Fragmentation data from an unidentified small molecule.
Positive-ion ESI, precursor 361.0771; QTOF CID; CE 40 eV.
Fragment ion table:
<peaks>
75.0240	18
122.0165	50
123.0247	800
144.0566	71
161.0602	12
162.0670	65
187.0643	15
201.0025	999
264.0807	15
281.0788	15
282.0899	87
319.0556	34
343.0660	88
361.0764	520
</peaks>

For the [M+H]+ case the neutral comes to 361.0771 - 1.0073 = 360.0698 Da.
Taking C16H13FN4O3S from the 139 candidates at 10 ppm (+1.6 ppm error, RDBE 12).
Diagnostic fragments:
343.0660 C16H12FN4O2S+, loss of water (H2O)
201.0025 C8H6FO3S+, loss of C8H8N4
123.0247 C7H4FO+, loss of C9H10N4O2S
It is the C16H13FN4O3S compound drawn as [nH]1cnnc1-c1cccc(NC(=O)c2cc(S(C)(=O)=O)ccc2F)c1.
